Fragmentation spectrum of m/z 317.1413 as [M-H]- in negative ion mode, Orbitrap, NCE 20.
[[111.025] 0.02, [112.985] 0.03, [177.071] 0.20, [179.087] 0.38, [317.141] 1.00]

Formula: C16H19FN4O2. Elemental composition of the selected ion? C16H18FN4O2-. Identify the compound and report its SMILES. CCn1cnnc1NC(=O)C1(c2cccc(F)c2)CCOCC1.
